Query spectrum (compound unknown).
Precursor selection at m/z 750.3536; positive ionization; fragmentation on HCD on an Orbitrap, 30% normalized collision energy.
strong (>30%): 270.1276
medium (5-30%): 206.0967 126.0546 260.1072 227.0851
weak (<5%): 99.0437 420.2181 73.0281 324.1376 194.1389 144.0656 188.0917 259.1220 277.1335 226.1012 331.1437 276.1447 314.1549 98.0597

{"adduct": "[M+H]+", "formula": "C39H51N5O8S", "smiles": "O=C(CCCCC1SCC2NC(=O)NC21)NCCOCCOCCOCCOCCC(=O)NCCC(=O)N1Cc2ccccc2C#Cc2ccccc21", "name": "DBCO-PEG4-Biotin"}
